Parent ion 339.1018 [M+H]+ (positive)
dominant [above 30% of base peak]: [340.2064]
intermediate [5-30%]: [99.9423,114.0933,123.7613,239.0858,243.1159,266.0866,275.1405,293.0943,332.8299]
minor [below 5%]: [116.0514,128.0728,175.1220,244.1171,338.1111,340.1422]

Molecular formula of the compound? C15H18N2O5S. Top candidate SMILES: COCC1(C(=O)O)CCCN1S(=O)(=O)Cc1cccc(C#N)c1. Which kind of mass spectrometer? Bruker timsTOF Pro 2. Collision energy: 20 eV. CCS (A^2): 181.4.
